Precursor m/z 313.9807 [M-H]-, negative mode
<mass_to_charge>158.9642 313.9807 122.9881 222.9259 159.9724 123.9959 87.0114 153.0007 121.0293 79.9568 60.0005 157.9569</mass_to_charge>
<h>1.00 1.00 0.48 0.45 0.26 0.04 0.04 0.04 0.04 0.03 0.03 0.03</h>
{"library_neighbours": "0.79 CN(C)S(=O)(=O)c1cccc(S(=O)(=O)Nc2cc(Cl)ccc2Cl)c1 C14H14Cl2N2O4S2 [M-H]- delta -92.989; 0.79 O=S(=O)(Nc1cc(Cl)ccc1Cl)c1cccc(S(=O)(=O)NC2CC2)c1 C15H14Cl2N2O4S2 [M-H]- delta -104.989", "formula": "C13H11Cl2NO2S", "fragments": "222.9259 C6H3Cl2NO2S-; 158.9642 C6H3Cl2N-; 122.9881 C6H2ClN-", "groups": "aniline nitrogen; sulfonamide; benzene ring; aryl chloride", "smiles": "O=S(=O)(Cc1ccccc1)Nc1ccc(Cl)cc1Cl", "name": "N-(2,4-dichlorophenyl)-1-phenylmethanesulfonamide", "instrument": "Orbitrap ID-X, MSn scans merged into one pseudo-MS2", "collision_energy": "merged NCE 20/30/40/60"}
